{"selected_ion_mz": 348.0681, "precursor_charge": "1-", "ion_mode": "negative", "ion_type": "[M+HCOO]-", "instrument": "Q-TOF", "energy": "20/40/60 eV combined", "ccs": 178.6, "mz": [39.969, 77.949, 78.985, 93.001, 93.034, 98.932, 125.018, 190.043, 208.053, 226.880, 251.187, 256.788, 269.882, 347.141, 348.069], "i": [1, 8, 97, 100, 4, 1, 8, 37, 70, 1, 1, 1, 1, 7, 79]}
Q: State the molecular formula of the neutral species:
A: C13H18ClNO3S
Q: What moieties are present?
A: sulfone; alcohol; secondary amine; benzene ring; aryl chloride
Q: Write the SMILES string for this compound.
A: CC(Cc1ccc(Cl)cc1)NC1CS(=O)(=O)CC1O
